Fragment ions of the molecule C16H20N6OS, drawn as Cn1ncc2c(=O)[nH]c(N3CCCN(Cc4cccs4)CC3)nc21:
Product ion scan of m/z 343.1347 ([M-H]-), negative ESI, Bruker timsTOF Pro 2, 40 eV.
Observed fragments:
82.996	10	C4H3S-
148.052	3
164.057	7	C6H6N5O-
176.057	18	C7H6N5O-
178.073	21	C7H8N5O-
188.057	5	C8H6N5O-
190.074	100	C8H8N5O-
343.133	15	C16H19N6OS-
Collision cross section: 184.5
